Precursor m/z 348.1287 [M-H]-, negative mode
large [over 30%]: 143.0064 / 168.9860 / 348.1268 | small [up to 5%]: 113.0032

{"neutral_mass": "349.1357", "formula": "C18H21ClFN3O", "precursor_ion": "C18H20ClFN3O-", "rdbe": "9", "smiles": "Cc1cc(NC(=O)Cc2ccc(F)c(Cl)c2)n(C2CCCCC2)n1", "instrument": "Orbitrap ID-X, MSn scans merged into one pseudo-MS2", "collision_energy": "stepped or merged NCE 20/30/40/60"}
